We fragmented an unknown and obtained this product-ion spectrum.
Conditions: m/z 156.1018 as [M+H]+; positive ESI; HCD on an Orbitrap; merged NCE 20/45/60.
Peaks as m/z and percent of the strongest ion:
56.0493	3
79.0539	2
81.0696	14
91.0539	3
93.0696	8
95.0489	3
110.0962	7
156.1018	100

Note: [M+H]+ assumed; M = 156.1018 - 1.0073 = 155.0945 Da.
Of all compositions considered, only C8H13NO2 agrees within 5 ppm (error -0.7 ppm, RDBE 3).
Fragment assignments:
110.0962 C7H12N+, loss of formic acid (or H2O + CO) (CH2O2)
95.0489 C6H7O+, loss of C2H7NO
93.0696 C7H9+, loss of CH5NO2
91.0539 C7H7+, loss of CH7NO2
81.0696 C6H9+, loss of C2H5NO2
56.0493 C3H6N+, loss of C5H8O2
Cleaved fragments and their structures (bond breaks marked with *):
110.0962 *C12CCC(CC1)NC2
Verdict: O=C(O)C12CCC(CC1)NC2 (formula C8H13NO2).
